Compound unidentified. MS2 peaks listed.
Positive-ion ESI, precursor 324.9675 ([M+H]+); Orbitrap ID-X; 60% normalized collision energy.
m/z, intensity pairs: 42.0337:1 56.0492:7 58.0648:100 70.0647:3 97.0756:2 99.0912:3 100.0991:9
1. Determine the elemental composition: C9H13BrN2O2S2
2. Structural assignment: CN1CCN(S(=O)(=O)c2ccc(Br)s2)CC1
